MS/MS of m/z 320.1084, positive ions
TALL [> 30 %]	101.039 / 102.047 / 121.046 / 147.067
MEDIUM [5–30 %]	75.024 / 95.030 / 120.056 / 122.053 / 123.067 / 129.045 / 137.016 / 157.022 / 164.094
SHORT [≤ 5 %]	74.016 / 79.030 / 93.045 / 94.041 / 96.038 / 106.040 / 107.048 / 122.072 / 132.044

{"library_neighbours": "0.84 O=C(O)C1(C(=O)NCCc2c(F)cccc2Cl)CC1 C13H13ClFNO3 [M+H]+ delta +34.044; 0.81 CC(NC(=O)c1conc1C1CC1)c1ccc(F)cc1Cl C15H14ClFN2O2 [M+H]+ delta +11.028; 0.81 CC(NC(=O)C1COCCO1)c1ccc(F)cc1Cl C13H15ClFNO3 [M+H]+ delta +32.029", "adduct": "[M+H]+", "neutral_mass": "319.1000", "formula": "C15H15ClFN5", "precursor_ion": "C15H16ClFN5+", "smiles": "Cc1nc(NC(C)c2ccc(F)cc2Cl)c2cnn(C)c2n1", "instrument": "Bruker timsTOF Pro 2", "collision_energy": "60 eV"}
